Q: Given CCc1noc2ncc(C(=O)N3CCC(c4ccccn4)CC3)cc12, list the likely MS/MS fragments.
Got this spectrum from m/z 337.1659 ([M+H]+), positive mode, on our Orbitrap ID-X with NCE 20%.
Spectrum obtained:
146.096   3 (C10H12N+), 147.019   7 (C7H3N2O2+), 161.107   6 (C10H13N2+), 163.123   21 (C10H15N2+), 175.050   33 (C9H7N2O2+), 177.066   5 (C9H9N2O2+), 309.134   63 (C17H17N4O2+), 337.165   100 (C19H21N4O2+)
